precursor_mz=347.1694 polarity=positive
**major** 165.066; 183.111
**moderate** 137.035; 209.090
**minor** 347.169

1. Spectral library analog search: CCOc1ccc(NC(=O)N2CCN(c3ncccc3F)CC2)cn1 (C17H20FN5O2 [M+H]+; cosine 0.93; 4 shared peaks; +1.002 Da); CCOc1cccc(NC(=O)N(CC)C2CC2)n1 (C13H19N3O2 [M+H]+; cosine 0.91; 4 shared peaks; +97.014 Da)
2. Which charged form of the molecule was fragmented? [M+H]+
3. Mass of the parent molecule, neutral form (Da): 346.1617
4. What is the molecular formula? C15H21F3N4O2
5. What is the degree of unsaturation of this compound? 6
6. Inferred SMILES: C1CN(CC(F)(F)F)C(C)CN1C(=O)Nc1cccnc1OCC
7. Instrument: Orbitrap ID-X
8. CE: NCE 20%
